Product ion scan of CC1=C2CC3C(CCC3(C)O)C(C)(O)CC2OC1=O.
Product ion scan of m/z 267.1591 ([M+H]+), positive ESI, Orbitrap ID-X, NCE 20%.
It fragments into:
**above 30% of base peak** 231.138 [C15H19O2+]
**5-30%** 267.159 [C15H23O4+] / 249.148 [C15H21O3+] / 213.127 [C15H17O+] / 203.143 [C14H19O+]
**below 5%** 205.122 [C13H17O2+] / 189.127 [C13H17O+] / 185.132 [C14H17+] / 175.075 [C11H11O2+] / 173.096 [C12H13O+] / 145.101 [C11H13+]
